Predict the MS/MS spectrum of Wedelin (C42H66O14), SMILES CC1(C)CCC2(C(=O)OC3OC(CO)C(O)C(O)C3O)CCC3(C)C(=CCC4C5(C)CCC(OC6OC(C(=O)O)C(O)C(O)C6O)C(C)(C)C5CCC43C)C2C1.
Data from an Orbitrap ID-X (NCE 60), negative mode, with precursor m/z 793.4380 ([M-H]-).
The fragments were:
strong (>30%): 113.0242 85.0292 75.0084
medium (5-30%): 95.0135 72.9927 71.0135 59.0135 57.0342
